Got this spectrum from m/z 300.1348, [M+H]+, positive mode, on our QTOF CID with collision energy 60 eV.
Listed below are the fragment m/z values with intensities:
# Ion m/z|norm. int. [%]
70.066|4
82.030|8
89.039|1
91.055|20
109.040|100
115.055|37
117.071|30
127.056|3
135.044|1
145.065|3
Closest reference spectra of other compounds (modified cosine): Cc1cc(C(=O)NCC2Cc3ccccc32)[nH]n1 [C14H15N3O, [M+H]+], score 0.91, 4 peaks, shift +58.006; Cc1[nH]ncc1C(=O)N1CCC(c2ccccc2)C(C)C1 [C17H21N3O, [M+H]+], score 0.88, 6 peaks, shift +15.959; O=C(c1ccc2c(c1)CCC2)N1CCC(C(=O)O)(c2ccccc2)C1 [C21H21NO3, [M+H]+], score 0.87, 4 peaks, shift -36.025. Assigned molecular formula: C16H17N3O3. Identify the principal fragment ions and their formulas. 145.065 C10H9O+; 117.071 C9H9+; 115.055 C9H7+; 109.040 C5H5N2O+; 91.055 C7H7+; 82.030 C4H4NO+; 70.066 C4H8N+. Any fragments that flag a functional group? 91.055 = benzyl/tropylium, 70.066 = pyrrolinium (proline/pyrrolidine immonium). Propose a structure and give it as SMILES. c1(C)[nH]ncc1C(=O)N1CCCC1c1ccc2c(c1)OCO2.
